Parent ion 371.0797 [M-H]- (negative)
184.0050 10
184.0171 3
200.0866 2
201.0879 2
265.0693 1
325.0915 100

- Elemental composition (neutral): C15H15F3N4O2S
- Which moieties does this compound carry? amide; thioether; pyridine; imidazole; trifluoromethyl
- Which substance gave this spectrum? 3-{7-methylimidazo[1,2-a]pyridine-2-carbonyl}-N-(2,2,2-trifluoroethyl)-1,3-thiazolidine-4-carboxamide
- Elucidated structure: Cc1ccn2cc(C(=O)N3CSCC3C(=O)NCC(F)(F)F)nc2c1
- Instrument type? Bruker timsTOF Pro 2
- Collision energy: 20 eV
- CCS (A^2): 182.8
